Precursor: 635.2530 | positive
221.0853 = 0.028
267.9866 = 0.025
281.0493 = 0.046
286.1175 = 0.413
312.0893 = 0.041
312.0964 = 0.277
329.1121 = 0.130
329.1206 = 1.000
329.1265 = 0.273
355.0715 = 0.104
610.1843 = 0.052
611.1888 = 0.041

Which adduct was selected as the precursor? [2M+Na]+. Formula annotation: C14H18N4O4. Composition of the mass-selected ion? C28H36N8NaO8+. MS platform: Bruker timsTOF Pro 2. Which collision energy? stepped 20/40/60 eV. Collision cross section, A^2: 229.2.
